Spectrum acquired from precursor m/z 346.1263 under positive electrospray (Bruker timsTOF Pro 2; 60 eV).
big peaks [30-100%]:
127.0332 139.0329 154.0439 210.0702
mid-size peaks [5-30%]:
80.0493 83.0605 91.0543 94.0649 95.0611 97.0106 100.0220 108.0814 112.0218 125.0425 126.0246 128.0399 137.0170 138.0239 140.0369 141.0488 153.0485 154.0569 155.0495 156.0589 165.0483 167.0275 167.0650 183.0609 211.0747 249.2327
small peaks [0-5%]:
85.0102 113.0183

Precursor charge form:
[M+H]+
Q: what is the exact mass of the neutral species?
345.1181
Which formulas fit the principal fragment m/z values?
210.0702 C9H12N3OS+; 154.0439 C6H8N3S+; 139.0329 C6H7N2S+; 127.0332 C5H7N2S+; 112.0218 C5H6NS+
Which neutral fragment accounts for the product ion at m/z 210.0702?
C5H12O2S
MolecularFormula:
C14H23N3O3S2
How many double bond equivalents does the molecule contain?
5
Functional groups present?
amide; aniline nitrogen; sulfonamide; thiazole
What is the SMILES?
CC(C(=O)N1CCc2nc(NS(C)(=O)=O)sc2C1)C(C)(C)C
